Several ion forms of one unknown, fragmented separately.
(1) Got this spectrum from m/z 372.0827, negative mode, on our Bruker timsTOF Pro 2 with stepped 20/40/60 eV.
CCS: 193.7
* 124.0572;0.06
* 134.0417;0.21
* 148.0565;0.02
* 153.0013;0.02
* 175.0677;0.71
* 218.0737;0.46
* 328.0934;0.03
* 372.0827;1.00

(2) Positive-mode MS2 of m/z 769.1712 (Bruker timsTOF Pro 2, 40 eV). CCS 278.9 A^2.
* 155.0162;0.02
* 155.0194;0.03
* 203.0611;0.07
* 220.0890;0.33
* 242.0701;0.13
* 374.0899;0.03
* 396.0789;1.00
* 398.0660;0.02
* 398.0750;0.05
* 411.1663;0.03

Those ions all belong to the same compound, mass 373.0900 from 372.0827 as [M-H]-, 373.0910 from 769.1712 as [2M+Na]+.
Elemental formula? C18H16FN3O3S
Which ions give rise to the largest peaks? from the [M-H]- precursor, 218.0737 C11H9FN3O-; 175.0677 C10H8FN2-
Chemical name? 3-{[1-(4-fluoro-2-methylphenyl)-1H-pyrazol-3-yl]formamido}-3-(thiophen-3-yl)propanoic acid
Deduced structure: Cc1cc(F)ccc1-n1ccc(C(=O)NC(CC(=O)O)c2ccsc2)n1
